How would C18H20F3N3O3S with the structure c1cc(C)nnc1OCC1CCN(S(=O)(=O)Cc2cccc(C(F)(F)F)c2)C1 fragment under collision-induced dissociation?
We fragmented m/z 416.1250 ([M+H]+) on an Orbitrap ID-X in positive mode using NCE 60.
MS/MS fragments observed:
67.054 ... 3; 82.065 ... 3; 109.045 ... 2; 111.055 ... 10; 130.032 ... 3; 134.096 ... 6;
159.042 ... 100; 240.100 ... 6
